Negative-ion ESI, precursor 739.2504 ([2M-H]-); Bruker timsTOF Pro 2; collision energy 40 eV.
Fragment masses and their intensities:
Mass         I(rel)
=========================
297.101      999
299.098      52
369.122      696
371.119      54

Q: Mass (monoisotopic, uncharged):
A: 370.1295
Q: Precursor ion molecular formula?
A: C34H45Cl2N4O10-
Q: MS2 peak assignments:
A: 369.122 C17H22ClN2O5-, 297.101 C14H18ClN2O3-
Q: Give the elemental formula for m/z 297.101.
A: C14H18ClN2O3-
Q: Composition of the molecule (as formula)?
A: C17H23ClN2O5
Q: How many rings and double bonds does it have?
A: 7
Q: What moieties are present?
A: carboxylic acid, amide, pyridine, aryl chloride
Q: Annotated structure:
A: CC(C)Oc1ncc(C(=O)N(CCC(=O)O)C2CCOCC2)cc1Cl
Q: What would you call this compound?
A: 3-{1-[5-chloro-6-(propan-2-yloxy)pyridin-3-yl]-N-(oxan-4-yl)formamido}propanoic acid
